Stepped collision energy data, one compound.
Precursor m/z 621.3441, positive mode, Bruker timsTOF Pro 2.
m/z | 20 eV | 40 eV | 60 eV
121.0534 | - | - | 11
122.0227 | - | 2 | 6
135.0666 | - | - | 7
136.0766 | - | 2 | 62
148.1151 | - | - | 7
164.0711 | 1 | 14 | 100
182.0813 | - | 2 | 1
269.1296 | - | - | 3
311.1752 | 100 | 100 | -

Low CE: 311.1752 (C19H23N2O2+) most intense. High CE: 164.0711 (C9H10NO2+) most intense.
1. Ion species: [2M+H]+
2. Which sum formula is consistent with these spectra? C19H22N2O2
3. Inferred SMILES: CCCOc1cccnc1C(=O)N1CCc2cc(C)c(C)cc21
